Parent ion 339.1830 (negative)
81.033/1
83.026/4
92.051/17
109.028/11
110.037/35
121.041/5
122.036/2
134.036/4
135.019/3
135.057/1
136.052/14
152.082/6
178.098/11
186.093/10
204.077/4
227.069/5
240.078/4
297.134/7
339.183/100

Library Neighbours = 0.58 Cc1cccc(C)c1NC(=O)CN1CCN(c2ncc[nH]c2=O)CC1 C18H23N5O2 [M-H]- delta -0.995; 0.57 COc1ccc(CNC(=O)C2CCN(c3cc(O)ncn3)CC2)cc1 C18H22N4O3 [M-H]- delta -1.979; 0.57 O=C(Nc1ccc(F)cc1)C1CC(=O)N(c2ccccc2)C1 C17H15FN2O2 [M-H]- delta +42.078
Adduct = [M-H]-
Formula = C19H24N4O2
Fragments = 186.093 C12H12NO-; 178.098 C9H12N3O-; 136.052 C6H6N3O-; 110.037 C4H4N3O-; 92.051 C6H6N-
Rdbe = 10
Smiles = CC(C)Oc1nccnc1N1CCC(C(=O)Nc2ccccc2)CC1
Name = N-phenyl-1-[3-(propan-2-yloxy)pyrazin-2-yl]piperidine-4-carboxamide
Instrument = Bruker timsTOF Pro 2
Collision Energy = stepped 20/40/60 eV
Ccs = 193.8
